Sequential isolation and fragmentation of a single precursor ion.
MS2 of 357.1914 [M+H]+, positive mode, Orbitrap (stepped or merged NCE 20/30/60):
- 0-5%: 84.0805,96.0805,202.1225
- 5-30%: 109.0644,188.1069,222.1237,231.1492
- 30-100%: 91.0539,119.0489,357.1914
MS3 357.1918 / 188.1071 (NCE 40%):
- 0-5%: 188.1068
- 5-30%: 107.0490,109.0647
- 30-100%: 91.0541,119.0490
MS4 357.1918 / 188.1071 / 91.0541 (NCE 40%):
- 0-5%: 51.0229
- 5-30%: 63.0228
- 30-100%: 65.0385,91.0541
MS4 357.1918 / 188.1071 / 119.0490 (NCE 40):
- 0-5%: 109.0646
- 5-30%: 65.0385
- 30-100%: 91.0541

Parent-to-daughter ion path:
C19H25N4O3+, minus C7H11N3O2 gives C12H14NO+, minus C5H7NO gives C7H7+
C19H25N4O3+, minus C7H11N3O2 gives C12H14NO+, minus C4H7N gives C8H7O+
FORMULA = C19H24N4O3
SMILES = Cc1cc(NC(=O)CN2CCC(NC(=O)c3ccccc3C)CC2)no1
